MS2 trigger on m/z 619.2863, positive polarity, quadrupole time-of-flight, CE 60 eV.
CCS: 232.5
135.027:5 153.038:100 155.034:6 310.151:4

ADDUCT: [2M+H]+
FORMULA: C16H23NO3S
FRAGMENTS: 153.038 C8H9OS+; 135.027 C8H7S+
SMILES: CC(C)c1ccsc1C(=O)N1CCCC(CCC(=O)O)C1
